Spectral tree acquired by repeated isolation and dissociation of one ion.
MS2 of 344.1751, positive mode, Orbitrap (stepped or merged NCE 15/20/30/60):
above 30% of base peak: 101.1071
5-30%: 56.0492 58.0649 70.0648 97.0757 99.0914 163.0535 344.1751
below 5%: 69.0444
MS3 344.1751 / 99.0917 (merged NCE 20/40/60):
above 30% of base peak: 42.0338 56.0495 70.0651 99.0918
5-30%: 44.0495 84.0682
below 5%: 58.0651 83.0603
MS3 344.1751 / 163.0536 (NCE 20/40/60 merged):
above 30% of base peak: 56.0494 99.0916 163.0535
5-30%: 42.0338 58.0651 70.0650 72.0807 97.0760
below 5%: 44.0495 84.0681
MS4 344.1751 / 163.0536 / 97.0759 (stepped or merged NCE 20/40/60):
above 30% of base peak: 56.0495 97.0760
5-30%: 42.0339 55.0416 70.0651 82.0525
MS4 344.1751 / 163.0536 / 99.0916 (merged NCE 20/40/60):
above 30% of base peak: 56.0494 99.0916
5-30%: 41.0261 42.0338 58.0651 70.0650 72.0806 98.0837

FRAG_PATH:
C14H26N5O3S+, minus C9H15N3O3S gives C5H11N2+
C14H26N5O3S+, minus C9H15N3O gives C5H11N2O2S+, minus H2O2S gives C5H9N2+
C14H26N5O3S+, minus C9H15N3O gives C5H11N2O2S+, minus O2S gives C5H11N2+
Adduct	[M+H]+
Formula	C14H25N5O3S
Smiles	CN1CCN(S(=O)(=O)NC2CC(Cn3cccn3)CC2O)CC1
